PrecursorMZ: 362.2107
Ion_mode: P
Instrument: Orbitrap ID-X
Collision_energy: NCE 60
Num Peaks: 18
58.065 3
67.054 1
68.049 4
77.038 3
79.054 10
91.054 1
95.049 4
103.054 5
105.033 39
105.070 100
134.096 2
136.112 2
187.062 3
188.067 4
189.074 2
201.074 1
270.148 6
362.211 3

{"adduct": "[M+H]+", "formula": "C24H27NO2", "smiles": "O=C(OC1C2CCC1C1CN(CCc3ccccc3)CC12)c1ccccc1"}
